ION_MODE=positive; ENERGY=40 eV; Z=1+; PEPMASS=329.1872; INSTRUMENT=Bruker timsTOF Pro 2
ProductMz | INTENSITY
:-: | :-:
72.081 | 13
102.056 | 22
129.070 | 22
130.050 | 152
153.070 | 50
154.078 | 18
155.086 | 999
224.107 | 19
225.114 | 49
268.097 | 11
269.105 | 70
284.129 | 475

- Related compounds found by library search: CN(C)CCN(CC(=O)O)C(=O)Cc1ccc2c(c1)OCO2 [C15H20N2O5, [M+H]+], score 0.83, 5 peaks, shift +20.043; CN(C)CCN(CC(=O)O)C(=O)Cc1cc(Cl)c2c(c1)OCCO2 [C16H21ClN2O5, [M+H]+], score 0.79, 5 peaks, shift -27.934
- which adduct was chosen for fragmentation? [M+H]+
- Which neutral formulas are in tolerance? C19H24N2O3 (+3.8 ppm), C17H26F2N2S (+4.4 ppm), C16H28ClF3O (+5.6 ppm), C14H25ClN6O (+6.4 ppm), C16H28N2O3S (-6.5 ppm); 37 CHNOPSFCl formulas within 10 ppm
- From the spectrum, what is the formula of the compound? C19H24N2O3
- What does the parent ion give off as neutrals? C2H7N (dimethylamine or ethylamine) to 284.129
- Structure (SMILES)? CC(C(=O)N(CCN(C)C)CC(=O)O)c1ccc2ccccc2c1
